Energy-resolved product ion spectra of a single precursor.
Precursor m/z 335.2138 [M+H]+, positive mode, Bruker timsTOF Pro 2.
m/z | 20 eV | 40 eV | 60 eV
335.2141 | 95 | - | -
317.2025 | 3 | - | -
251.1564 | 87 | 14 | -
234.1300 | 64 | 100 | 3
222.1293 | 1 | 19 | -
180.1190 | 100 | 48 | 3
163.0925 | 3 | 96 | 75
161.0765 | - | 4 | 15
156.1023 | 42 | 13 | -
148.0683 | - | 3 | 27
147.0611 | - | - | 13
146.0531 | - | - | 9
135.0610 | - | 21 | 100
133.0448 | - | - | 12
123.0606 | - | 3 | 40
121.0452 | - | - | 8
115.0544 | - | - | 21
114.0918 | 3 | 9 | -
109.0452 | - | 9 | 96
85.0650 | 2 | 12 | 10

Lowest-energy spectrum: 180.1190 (C11H15FN+) on top. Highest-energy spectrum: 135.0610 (C9H8F+) on top.
{"fragments": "251.1564 C14H20FN2O+; 234.1300 C14H17FNO+; 222.1293 C13H17FNO+; 180.1190 C11H15FN+; 163.0925 C11H12F+; 161.0765 C11H10F+; 156.1023 C8H14NO2+; 148.0683 C10H9F+", "formula": "C19H27FN2O2", "name": "N-{3-[2-(3-fluorophenyl)-3-methylpyrrolidin-1-yl]-3-oxopropyl}-3-methylbutanamide", "smiles": "CC(C)CC(=O)NCCC(=O)N1CCC(C)C1c1cccc(F)c1"}
